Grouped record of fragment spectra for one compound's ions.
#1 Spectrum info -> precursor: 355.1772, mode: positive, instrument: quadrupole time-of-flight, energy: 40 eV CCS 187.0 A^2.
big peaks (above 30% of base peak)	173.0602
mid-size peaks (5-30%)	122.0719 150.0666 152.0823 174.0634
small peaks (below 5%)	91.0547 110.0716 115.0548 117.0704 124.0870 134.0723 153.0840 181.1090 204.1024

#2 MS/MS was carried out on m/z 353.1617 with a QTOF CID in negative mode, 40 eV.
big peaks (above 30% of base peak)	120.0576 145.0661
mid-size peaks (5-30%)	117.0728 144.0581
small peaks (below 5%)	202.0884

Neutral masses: 354.1699 from 355.1772 as [M+H]+, 354.1690 from 353.1617 as [M-H]-.
Neutral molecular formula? C19H22N4O3. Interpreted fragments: from the [M+H]+ precursor, 173.0602 C11H9O2+; 152.0823 C7H10N3O+; 150.0666 C7H8N3O+; 122.0719 C6H8N3+; 117.0704 C9H9+. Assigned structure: Cc1c(C(=O)N(C)CC2OCCC2c2ncn[nH]2)oc2c(C)cccc12.
